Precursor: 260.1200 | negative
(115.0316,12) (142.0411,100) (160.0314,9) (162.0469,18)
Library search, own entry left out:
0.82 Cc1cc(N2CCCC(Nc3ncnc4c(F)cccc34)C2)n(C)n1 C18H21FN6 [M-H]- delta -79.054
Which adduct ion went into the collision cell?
[M-H]-
Candidate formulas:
C14H16FN3O (-1.8 ppm), C16H20ClN (-4.4 ppm), C9H19N5O2S (+5.1 ppm), C11H17F2N3O2 (-6.2 ppm), C12H21FNO2P (-8.1 ppm); 11 CHNOPSFCl formulas within 10 ppm
Formula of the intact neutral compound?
C14H16FN3O
Determine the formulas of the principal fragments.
162.0469 C8H5FN3-; 160.0314 C8H3FN3-; 142.0411 C8H4N3-
Write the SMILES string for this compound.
Fc1cccc2c(NCC3CCOCC3)ncnc12
Which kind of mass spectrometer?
Bruker timsTOF Pro 2
Collision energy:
60 eV
CCS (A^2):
173.5
